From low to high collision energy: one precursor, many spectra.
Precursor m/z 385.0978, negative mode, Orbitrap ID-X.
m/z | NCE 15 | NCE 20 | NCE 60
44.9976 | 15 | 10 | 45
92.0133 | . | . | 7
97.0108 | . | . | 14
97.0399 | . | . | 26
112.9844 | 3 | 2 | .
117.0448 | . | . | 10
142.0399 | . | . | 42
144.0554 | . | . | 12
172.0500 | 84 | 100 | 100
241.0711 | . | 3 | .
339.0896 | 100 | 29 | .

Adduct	[M+HCOO]-
Formula	C17H16N4O2S
Smiles	Cc1csc(C(=O)NCCn2ccn3nc(-c4ccco4)cc23)c1
